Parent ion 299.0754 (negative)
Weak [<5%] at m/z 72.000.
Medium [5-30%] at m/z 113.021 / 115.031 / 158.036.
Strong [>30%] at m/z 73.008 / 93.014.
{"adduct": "[M-H]-", "candidate_formulas": "C15H10F2N4O (+1.4 ppm), C14H17FO4S (-1.6 ppm), C10H8N10O2 (-1.6 ppm), C12H23Cl2O2P (+4.7 ppm), C11H19Cl2FN2O2 (+6.4 ppm); 50 CHNOPSFCl formulas within 10 ppm", "formula": "C15H10F2N4O", "fragments": "113.021 C6H3F2-; 93.014 C6H2F-; 73.008 C6H-; 72.000 C6-", "rdbe": "12", "smiles": "O=C(Nc1cccc(-n2cnnc2)c1)c1cc(F)cc(F)c1", "instrument": "Bruker timsTOF Pro 2", "collision_energy": "60 eV", "ccs": "167.2"}
